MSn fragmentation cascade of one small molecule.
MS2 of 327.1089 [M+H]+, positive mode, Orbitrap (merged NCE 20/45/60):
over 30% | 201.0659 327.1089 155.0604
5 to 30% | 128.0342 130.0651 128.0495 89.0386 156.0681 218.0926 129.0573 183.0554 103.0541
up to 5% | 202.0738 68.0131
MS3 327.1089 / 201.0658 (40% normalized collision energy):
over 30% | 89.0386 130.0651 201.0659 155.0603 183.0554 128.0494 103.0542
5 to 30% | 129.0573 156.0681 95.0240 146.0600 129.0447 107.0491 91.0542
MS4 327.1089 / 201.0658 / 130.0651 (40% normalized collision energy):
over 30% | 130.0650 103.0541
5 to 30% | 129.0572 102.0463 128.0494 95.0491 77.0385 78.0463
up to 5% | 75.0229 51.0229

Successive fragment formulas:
C16H15N4O4+, minus C5H6N2O2 gives C11H9N2O2+
{"formula": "C16H14N4O4", "smiles": "Cc1ocnc1C(=O)NCc1cccc(-n2ccc(C(=O)O)n2)c1"}
